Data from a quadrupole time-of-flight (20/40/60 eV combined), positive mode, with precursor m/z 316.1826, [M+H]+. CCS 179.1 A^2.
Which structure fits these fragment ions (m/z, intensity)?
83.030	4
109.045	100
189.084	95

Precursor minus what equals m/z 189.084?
C7H13NO
Empirical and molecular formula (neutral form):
C18H22FN3O
Unsaturation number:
9
Assigned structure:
Fc1ccc(Cn2cc(CN3CCOCC34CCC4)cn2)cc1
